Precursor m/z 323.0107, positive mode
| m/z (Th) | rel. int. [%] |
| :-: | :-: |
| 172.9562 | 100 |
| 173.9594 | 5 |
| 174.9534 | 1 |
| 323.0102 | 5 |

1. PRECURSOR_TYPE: [M+H]+
2. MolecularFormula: C13H8Cl2N4O2
3. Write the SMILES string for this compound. O=C(Nc1nnc(-c2ccoc2)[nH]1)c1ccc(Cl)cc1Cl
4. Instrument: Bruker timsTOF Pro 2
5. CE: 20 eV
6. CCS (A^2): 170.4
